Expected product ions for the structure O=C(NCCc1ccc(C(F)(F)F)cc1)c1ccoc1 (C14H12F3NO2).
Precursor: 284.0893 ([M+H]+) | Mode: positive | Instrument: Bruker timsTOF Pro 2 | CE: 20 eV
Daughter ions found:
#1 95.0132 → 100
#2 153.0518 → 83
#3 173.0580 → 21
#4 244.0773 → 8
#5 264.0837 → 10
#6 284.0899 → 27
